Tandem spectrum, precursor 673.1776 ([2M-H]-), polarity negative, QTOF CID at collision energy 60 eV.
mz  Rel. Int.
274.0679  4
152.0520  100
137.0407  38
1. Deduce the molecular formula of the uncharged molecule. C17H14F3NO3
2. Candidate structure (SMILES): Cc1c(F)cccc1C(=O)NC(CC(=O)O)c1ccc(F)cc1F
3. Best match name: 3-(2,4-difluorophenyl)-3-[(3-fluoro-2-methylphenyl)formamido]propanoic acid
